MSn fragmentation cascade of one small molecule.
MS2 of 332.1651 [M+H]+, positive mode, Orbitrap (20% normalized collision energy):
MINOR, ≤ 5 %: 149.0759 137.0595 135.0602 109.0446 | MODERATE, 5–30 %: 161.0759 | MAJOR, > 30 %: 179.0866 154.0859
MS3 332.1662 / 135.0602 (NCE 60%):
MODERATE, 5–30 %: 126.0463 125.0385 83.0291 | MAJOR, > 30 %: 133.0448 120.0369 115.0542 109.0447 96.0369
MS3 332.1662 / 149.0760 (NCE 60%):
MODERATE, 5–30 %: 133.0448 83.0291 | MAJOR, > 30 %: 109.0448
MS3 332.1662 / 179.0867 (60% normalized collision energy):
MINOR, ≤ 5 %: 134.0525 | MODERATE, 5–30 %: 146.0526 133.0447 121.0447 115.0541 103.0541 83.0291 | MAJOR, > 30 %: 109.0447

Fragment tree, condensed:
C19H23FNO3+, minus C10H15NO3 gives C9H8F+
C19H23FNO3+, minus C9H13NO3 gives C10H10F+
C19H23FNO3+, minus C8H11NO2 gives C11H12FO+
Give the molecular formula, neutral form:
C19H22FNO3
Best-matching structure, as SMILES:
CC(C)c1ccoc1C(=O)NC1(c2cccc(F)c2)CCOCC1
So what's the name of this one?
N-[4-(3-fluorophenyl)oxan-4-yl]-3-(propan-2-yl)furan-2-carboxamide
